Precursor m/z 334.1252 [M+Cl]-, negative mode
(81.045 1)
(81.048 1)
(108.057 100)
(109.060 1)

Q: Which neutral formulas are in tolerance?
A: C13H19F2N5O (+0.1 ppm), C16H18FN5 (+3.9 ppm), C11H24F2N3O2P (-5.4 ppm), C11H25NO8 (-7.4 ppm); 22 CHNOPSFCl formulas within 10 ppm
Q: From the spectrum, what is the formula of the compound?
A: C13H19F2N5O
Q: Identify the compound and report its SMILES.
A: Cc1nnccc1NC(=O)NCC1CCCN1CC(F)F
Q: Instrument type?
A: Bruker timsTOF Pro 2
Q: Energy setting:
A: 60 eV
Q: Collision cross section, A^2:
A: 247.4
